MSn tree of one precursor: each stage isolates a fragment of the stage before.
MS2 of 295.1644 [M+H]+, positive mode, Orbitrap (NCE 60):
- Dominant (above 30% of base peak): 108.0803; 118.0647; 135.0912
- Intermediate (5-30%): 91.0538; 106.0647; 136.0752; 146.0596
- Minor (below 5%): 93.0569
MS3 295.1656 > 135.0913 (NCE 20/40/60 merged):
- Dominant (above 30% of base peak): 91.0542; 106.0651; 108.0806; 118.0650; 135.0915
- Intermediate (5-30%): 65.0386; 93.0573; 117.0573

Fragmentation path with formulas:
C15H23N2O4+ -(C7H12O4)-> C8H11N2+
Write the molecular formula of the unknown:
C15H22N2O4
Suggested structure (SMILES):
COC(=O)C(Cc1cccc(N)c1)NC(=O)OC(C)(C)C
